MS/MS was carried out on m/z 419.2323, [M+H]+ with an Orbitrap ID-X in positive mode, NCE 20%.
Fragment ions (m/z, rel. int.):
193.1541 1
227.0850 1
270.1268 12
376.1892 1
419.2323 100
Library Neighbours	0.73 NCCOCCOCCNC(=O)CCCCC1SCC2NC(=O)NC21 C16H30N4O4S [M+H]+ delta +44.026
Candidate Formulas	C18H34N4O5S (+0.1 ppm), C24H32F2N2S (-1.0 ppm), C20H31N6O2P (+1.0 ppm), C18H31F5N2O3 (-1.1 ppm), C11H31FN10O4S (+3.8 ppm); 44 CHNOPSFCl formulas within 5 ppm
Formula	C18H34N4O5S
Fragments	270.1268 C12H20N3O2S+
Class	Organoheterocyclic compounds / Biotin and derivatives
Name	Biotin-PEG3-Amine
Smiles	NCCOCCOCCOCCNC(=O)CCCCC1SCC2NC(=O)NC21
